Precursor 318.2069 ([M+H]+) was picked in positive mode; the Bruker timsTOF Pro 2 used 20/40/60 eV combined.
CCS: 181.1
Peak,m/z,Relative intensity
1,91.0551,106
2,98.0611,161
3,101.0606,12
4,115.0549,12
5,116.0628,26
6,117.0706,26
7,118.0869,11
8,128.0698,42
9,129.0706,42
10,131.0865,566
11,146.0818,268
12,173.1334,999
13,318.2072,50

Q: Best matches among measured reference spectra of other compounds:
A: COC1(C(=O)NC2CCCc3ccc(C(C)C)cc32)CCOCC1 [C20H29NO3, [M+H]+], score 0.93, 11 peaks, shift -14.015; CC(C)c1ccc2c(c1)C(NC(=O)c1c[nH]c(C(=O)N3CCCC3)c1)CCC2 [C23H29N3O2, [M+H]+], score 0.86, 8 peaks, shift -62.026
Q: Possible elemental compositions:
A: C19H27NO3 (+1.7 ppm), C14H28ClN5O (+4.4 ppm), C14H27F4NO2 (+5.8 ppm), C17H26F3NO (+9.4 ppm), C14H25F2N5O (-9.8 ppm); 13 CHNOPSFCl formulas within 10 ppm
Q: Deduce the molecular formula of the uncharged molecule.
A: C19H27NO3
Q: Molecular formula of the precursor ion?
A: C19H28NO3+
Q: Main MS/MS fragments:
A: 173.1334 C13H17+, 146.0818 C6H12NO3+, 131.0865 C10H11+, 98.0611 C5H8NO+, 91.0551 C7H7+
Q: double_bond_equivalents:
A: 7
Q: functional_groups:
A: amide; alcohol; benzene ring
Q: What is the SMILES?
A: CC(C)c1ccc2c(c1)C(NC(=O)C1(O)CCOCC1)CCC2
